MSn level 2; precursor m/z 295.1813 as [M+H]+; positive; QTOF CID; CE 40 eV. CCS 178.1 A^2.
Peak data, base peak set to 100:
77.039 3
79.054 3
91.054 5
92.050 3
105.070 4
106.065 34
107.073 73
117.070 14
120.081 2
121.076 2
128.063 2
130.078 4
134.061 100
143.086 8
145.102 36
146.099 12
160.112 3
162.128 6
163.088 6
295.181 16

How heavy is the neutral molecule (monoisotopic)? 294.1732. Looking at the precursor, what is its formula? C19H23N2O+. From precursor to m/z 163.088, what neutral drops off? C10H12. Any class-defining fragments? 91.054 = benzyl/tropylium. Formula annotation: C19H22N2O. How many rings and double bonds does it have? 10. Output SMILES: Cc1ccc(CC(=O)N2CCc3ccccc3C2(C)C)cn1.
